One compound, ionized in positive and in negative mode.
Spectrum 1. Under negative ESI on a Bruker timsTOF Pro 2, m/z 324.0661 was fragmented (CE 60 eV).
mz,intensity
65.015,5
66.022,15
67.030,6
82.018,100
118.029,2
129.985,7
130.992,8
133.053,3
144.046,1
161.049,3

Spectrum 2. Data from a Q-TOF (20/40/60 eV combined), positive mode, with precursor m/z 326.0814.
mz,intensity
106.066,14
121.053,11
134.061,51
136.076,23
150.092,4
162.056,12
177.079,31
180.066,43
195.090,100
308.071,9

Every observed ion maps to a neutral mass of 325.0734 from 324.0661 as [M-H]-, 325.0741 from 326.0814 as [M+H]+.
formula	C13H15N3O5S
fragments	from the [M-H]- precursor, 130.992 C3H3N2O2S-; 129.985 C3H2N2O2S-; 67.030 C3H3N2-; 66.022 C3H2N2-; 65.015 C3HN2-
smiles	n1c[nH]cc1S(=O)(=O)Nc1cc(CCC(=O)O)ccc1OC
